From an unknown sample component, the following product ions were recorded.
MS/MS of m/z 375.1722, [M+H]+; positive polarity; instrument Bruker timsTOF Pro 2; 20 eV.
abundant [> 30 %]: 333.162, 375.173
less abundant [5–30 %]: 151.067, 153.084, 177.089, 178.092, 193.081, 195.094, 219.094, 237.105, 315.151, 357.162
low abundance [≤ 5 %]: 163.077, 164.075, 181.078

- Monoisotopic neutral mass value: 374.1642
- The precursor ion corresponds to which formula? C20H24FN2O4+
- What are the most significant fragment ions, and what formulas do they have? 333.162 C18H22FN2O3+, 237.105 C12H14FN2O2+, 195.094 C10H12FN2O+, 178.092 C10H11FN2+, 153.084 C8H10FN2+
- Deduce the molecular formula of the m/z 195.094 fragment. C10H12FN2O+
- How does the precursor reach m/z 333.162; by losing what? C2H2O
- Proposed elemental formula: C20H23FN2O4
- Unsaturation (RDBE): 10
- Moieties: lactam, alcohol, aniline nitrogen, benzene ring, aryl fluoride
- Structure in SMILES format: CCOc1ccc(OCC(O)CN2CCC(=O)Nc3cc(F)ccc32)cc1
